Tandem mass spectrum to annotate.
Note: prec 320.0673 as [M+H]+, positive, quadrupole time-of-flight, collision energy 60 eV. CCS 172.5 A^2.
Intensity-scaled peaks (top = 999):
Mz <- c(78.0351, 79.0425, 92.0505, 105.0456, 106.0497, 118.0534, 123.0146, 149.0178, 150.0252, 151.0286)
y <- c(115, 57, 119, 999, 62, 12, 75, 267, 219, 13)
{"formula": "C15H11F2N3OS", "smiles": "O=C(CSc1ncc2ccccn12)Nc1ccc(F)c(F)c1"}
